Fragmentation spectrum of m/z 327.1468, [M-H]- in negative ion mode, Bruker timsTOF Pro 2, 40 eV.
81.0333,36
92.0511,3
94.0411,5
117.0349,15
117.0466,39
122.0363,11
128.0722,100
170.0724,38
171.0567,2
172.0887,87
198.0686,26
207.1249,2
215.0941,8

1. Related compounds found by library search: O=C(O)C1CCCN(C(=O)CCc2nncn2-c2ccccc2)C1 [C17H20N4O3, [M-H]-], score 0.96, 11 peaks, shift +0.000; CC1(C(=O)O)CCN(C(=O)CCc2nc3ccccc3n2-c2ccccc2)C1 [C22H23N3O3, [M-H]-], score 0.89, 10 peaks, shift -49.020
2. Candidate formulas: C17H20N4O3 (+1.6 ppm), C12H21ClN8O (+4.2 ppm), C12H20F4N4O2 (+5.6 ppm), C17H23ClF2N2 (+7.0 ppm), C12H18F2N8O (-9.4 ppm); 44 CHNOPSFCl formulas within 10 ppm
3. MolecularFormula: C17H20N4O3
4. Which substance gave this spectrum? 3-methyl-1-[3-(4-phenyl-4H-1,2,4-triazol-3-yl)propanoyl]pyrrolidine-3-carboxylic acid
5. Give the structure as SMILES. CC1(C(=O)O)CCN(C(=O)CCc2nncn2-c2ccccc2)C1
